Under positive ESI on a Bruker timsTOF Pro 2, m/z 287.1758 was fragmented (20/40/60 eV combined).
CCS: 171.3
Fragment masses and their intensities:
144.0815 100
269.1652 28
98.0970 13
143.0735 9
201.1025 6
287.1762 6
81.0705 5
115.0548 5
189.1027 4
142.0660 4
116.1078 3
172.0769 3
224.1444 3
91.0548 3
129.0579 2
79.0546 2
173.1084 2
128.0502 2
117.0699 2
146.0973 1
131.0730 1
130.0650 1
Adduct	[M+H]+
Formula	C17H22N2O2
Fragments	269.1652 C17H21N2O+, 144.0815 C10H10N+, 98.0970 C6H12N+
Groups	amide, alcohol, benzene ring, indole
Smiles	Cc1ccc2c(CC(=O)NCC3CCCC3O)c[nH]c2c1
